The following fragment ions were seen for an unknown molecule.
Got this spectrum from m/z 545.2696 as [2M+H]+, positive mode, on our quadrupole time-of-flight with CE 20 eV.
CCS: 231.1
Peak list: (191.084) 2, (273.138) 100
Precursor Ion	C22H41N8O4S2+
Formula	C11H20N4O2S
Groups	sulfonamide, pyrrolidine, pyrazole
Smiles	CC1CCN(S(=O)(=O)N(C)Cc2cnn(C)c2)C1
